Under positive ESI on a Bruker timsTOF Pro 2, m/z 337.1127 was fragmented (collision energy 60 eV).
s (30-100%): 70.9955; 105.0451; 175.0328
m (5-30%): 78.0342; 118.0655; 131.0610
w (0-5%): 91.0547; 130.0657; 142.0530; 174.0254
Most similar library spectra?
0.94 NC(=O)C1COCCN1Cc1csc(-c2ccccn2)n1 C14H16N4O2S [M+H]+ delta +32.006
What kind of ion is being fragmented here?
[M+H]+
Formulas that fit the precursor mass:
C13H11F3N8 (-1.3 ppm), C10H20F3N2O5P (-2.3 ppm), C18H16N4OS (+2.8 ppm), C13H16F4N4S (+6.7 ppm), C12H21ClN4O3S (+9.3 ppm); 83 CHNOPSFCl formulas within 10 ppm
What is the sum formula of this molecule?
C18H16N4OS
For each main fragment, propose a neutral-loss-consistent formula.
175.0328 C9H7N2S+; 131.0610 C8H7N2+; 78.0342 C5H4N+
Please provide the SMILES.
NC(=O)C1Cc2ccccc2N1Cc1csc(-c2ccccn2)n1
